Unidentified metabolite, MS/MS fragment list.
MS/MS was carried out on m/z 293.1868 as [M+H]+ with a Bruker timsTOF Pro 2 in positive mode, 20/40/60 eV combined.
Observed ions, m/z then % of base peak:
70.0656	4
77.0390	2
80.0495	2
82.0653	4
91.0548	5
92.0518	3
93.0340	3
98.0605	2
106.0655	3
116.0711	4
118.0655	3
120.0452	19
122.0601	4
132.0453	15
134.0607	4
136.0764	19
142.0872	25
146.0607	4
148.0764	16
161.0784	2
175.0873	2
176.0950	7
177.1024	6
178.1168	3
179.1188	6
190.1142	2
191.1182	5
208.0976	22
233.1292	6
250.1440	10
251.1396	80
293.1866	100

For [M+H]+ the neutral molecule weighs 293.1868 - 1.0073 = 292.1795.
Note: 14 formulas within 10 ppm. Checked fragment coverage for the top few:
C16H24N2O3 +2.8 ppm, 97%
C10H25N6O2P +6.4 ppm, 61%
C9H21FN8O2 +8.1 ppm, 56%
The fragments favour C16H24N2O3 (+2.8 ppm; RDBE 6).
Breaking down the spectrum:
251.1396 C13H19N2O3+, loss of propene (C3H6)
148.0764 C9H10NO+, loss of C7H15NO2
142.0872 C7H12NO2+, loss of C9H13NO
136.0764 C8H10NO+, loss of C8H15NO2
120.0452 C7H6NO+, loss of C9H19NO2
Proposed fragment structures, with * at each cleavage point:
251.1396 *Oc1ccccc1N1CCN(C(=O)COC)CC1
148.0764 *N(*)c1ccccc1OC(C)C
142.0872 *CCN(CC*)C(=O)COC
The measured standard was 2-methoxy-1-{4-[2-(propan-2-yloxy)phenyl]piperazin-1-yl}ethan-1-one (C16H24N2O3), SMILES C(OC)C(=O)N1CCN(c2ccccc2OC(C)C)CC1.
